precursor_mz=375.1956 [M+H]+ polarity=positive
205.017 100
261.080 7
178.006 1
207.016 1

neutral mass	374.1873
formula	C20H27ClN4O
smiles	CC(C)(C)n1cc(C(=O)NCC2CCCNC2)c(-c2ccccc2Cl)n1
instrument	Bruker timsTOF Pro 2
collision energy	40 eV
ccs	196.3
